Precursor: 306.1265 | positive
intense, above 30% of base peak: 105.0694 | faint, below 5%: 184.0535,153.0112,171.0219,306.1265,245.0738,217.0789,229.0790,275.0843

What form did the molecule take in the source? [M+H]+
Predicted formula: C15H19N3O2S
Assign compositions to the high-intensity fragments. 184.0535 C7H10N3OS+, 153.0112 C6H5N2OS+, 105.0694 C8H9+
Present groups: amide; alcohol; thioether; benzene ring; imidazole
Enter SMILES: CNC(=O)Cn1c(CO)cnc1SCc1ccccc1C
Instrument: Orbitrap ID-X
Which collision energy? NCE 30
